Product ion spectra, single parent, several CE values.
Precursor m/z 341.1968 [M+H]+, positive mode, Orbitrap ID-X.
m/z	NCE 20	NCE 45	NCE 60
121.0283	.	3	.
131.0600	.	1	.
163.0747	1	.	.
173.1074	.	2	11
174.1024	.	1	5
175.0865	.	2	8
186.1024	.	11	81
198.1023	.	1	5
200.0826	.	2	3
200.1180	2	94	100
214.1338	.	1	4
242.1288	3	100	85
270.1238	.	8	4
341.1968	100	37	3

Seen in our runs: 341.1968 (C19H25N4O2+) tops the low-energy scan, 200.1180 (C12H14N3+) tops the high-energy scan.
- MS2 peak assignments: 242.1288 C14H16N3O+, 200.1180 C12H14N3+, 186.1024 C11H12N3+
- Molecular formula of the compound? C19H24N4O2
- Compound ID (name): 2,4-dimethyl-7-[2-(pyrrolidine-1-carbonyl)morpholin-4-yl]-1,8-naphthyridine
- Translate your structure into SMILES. Cc1cc(C)c2ccc(N3CCOC(C(=O)N4CCCC4)C3)nc2n1
